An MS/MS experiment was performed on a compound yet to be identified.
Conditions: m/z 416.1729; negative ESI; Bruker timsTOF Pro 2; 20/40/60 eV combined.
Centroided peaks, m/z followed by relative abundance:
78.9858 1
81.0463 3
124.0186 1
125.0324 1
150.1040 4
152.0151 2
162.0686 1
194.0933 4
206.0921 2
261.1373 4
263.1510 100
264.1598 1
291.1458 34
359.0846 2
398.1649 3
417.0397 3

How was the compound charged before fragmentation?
[M-H]-
Precursor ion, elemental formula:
C20H23FN5O4-
Fragment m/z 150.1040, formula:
C8H12N3-
Assigned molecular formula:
C20H24FN5O4
Best-matching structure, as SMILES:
O=C(c1c[nH]nc1C1CCCN(Cc2c(F)cccc2[N+](=O)[O-])C1)N1CCOCC1
